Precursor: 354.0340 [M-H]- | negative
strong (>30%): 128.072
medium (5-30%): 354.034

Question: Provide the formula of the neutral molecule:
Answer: C15H18BrNO4
Question: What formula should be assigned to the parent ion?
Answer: C15H17BrNO4-
Question: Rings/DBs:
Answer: 7
Question: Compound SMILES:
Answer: COc1ccc(Br)cc1CC(=O)N1CCCC(C(=O)O)C1
Question: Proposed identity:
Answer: 1-[2-(5-bromo-2-methoxyphenyl)acetyl]piperidine-3-carboxylic acid
Question: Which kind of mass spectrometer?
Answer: Bruker timsTOF Pro 2
Question: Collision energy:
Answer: 20 eV
Question: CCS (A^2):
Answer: 183.3
